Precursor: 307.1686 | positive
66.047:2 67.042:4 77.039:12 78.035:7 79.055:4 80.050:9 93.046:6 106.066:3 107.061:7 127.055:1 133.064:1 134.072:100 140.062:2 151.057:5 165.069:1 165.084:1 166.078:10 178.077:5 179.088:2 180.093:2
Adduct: [M+H]+
Formula: C14H19FN6O
Precursor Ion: C14H20FN6O+
Fragments: 178.077 C9H9FN3+, 166.078 C8H9FN3+, 134.072 C7H8N3+
Rdbe: 8
Smiles: CCc1ncnc(NC2CCc3nc(COC)nn3C2)c1F
Name: 6-ethyl-5-fluoro-N-[2-(methoxymethyl)-5H,6H,7H,8H-[1,2,4]triazolo[1,5-a]pyridin-6-yl]pyrimidin-4-amine
Instrument: Bruker timsTOF Pro 2
Collision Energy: 60 eV
Ccs: 177.0
